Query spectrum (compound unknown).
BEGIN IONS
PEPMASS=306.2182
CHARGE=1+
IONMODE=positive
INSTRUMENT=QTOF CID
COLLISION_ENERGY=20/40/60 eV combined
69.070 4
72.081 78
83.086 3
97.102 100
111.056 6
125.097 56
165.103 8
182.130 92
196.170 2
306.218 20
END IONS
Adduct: [M+H]+
Formula: C17H27N3O2
Smiles: O=C(CC1CCCCC1)NC(c1nc(C2CC2)no1)C(C)C
